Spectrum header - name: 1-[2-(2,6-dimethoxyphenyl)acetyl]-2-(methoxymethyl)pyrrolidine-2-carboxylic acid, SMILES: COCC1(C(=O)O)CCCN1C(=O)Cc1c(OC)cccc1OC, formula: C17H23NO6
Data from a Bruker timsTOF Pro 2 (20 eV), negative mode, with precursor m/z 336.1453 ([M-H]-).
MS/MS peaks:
intense, > 30 %:
158.082 [C7H12NO3-] / 177.055 [C10H9O3-]
moderate, 5–30 %:
260.130 [C15H18NO3-] / 336.145 [C17H22NO6-]
faint, ≤ 5 %:
82.067 [C5H8N-]
Ion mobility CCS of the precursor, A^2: 178.1
